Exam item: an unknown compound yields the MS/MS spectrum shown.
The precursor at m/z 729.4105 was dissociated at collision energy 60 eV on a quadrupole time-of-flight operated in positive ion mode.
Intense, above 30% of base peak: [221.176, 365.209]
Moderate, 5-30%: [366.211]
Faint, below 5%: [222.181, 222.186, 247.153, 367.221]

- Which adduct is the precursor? [2M+H]+
- What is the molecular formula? C20H24N6O
- Molecular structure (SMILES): O=C(c1n[nH]c2ccccc12)N1CCCC(c2nnc3n2CCCCC3)C1
